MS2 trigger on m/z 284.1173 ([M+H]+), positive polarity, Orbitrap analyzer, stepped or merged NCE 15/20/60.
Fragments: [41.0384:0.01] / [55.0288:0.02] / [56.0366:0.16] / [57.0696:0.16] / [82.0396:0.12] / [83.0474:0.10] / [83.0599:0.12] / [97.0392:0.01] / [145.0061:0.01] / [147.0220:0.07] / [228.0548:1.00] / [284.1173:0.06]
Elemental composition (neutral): C11H17N5O2S
Structure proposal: Cn1nccc1S(=O)(=O)Nc1cnn(C(C)(C)C)c1
